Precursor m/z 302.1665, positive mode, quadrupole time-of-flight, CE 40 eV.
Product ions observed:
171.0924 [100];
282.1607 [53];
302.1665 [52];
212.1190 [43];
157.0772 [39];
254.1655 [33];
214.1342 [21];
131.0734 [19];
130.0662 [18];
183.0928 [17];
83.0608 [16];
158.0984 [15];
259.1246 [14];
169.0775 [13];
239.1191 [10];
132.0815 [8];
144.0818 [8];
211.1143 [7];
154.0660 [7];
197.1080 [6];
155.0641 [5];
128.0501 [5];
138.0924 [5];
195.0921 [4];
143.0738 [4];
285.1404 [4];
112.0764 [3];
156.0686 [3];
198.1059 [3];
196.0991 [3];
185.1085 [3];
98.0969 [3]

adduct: [M+H]+
formula: C17H20FN3O
groups: amide, aniline nitrogen, benzene ring, pyridine, piperazine
smiles: CC(C)(F)C(=O)N1CCN(c2cncc3ccccc23)CC1
